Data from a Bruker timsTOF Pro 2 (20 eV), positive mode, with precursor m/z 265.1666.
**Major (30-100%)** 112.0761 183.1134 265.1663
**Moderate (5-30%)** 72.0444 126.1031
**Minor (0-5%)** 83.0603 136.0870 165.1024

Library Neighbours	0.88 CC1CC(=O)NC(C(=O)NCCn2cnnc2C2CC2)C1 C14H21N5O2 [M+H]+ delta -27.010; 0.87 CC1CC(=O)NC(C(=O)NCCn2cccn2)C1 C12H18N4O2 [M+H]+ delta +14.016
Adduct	[M+H]+
Candidate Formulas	C10H21FN4O3 (-1.7 ppm), C13H20N4O2 (+2.6 ppm), C11H25N2O3P (-3.6 ppm), C13H28OS2 (+4.4 ppm); 7 CHNOPSFCl formulas within 10 ppm
Formula	C13H20N4O2
Fragments	183.1134 C9H15N2O2+, 126.1031 C6H12N3+, 112.0761 C6H10NO+, 72.0444 C3H6NO+
Smiles	c1(C)cnn(CCNC(=O)C2CC(C)CC(=O)N2)c1
Name	(2S,4S)-4-methyl-N-[2-(4-methyl-1H-pyrazol-1-yl)ethyl]-6-oxopiperidine-2-carboxamide
